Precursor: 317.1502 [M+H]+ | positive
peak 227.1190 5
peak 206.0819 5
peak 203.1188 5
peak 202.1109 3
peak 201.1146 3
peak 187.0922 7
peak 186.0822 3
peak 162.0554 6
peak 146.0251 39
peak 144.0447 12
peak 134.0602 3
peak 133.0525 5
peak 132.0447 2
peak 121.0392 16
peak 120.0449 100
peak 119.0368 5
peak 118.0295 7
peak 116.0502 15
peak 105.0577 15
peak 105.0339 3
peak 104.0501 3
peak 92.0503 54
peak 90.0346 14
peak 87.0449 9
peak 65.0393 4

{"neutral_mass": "316.1423", "formula": "C17H20N2O4", "fragments": "146.0251 C8H4NO2+; 144.0447 C9H6NO+; 120.0449 C7H6NO+; 116.0502 C8H6N+; 105.0577 C7H7N+; 92.0503 C6H6N+; 90.0346 C6H4N+; 87.0449 C4H7O2+", "rdbe": "9", "groups": "amide; benzene ring", "smiles": "CC(C)c1cnc(-c2ccc(NC(=O)C3COCCO3)cc2)o1", "instrument": "Bruker timsTOF Pro 2", "collision_energy": "60 eV", "ccs": "185.3"}
